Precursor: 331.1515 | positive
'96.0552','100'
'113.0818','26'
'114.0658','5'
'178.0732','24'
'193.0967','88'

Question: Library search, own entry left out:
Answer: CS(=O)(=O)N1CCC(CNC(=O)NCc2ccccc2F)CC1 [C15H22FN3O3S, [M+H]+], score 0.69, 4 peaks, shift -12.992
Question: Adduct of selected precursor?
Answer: [M+H]+
Question: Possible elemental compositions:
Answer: C23H22S (0.0 ppm), C17H21F3O3 (-0.2 ppm), C15H18N6O3 (+0.6 ppm), C8H24ClN8O2P (-1.9 ppm), C20H20F2O2 (+3.3 ppm); 29 CHNOPSFCl formulas within 5 ppm
Question: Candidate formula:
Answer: C15H18N6O3
Question: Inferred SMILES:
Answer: COc1cc2c(cc1NC(=O)NCc1cnn(C)n1)NC(=O)CC2
Question: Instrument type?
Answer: Orbitrap ID-X
Question: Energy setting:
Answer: NCE 30
